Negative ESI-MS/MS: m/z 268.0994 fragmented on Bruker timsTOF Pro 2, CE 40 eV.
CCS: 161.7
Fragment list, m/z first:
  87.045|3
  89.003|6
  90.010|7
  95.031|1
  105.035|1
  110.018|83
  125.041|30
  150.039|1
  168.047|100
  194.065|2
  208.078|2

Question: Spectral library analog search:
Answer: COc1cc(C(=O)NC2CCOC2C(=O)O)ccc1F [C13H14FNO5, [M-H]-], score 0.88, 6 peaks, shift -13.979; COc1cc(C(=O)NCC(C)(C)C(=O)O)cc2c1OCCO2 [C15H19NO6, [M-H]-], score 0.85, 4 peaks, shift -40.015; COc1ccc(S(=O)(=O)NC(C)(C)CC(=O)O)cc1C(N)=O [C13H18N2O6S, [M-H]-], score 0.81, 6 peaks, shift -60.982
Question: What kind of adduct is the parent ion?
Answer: [M-H]-
Question: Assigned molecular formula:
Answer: C13H16FNO4
Question: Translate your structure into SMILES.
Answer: COc1cc(C(=O)NCC(C)(C)C(=O)O)ccc1F
